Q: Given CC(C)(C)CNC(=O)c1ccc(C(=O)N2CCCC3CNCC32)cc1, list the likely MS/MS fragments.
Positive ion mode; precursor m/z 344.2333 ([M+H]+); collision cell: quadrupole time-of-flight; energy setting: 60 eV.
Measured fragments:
(75.024,63)[C6H3+] (76.031,50)[C6H4+] (77.039,86)[C6H5+] (79.055,51)[C6H7+] (103.019,460)[C7H3O+] (104.026,742) (105.058,674)[C7H7N+] (121.029,48) (132.021,69) (133.053,156)[C8H7NO+] (134.061,371)[C8H8NO+] (148.040,69)[C8H6NO2+] (162.056,91)[C9H8NO2+] (175.100,130)[C11H13NO+] (190.124,58)[C12H16NO+] (218.119,999)[C13H16NO2+]
Collision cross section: 201.1
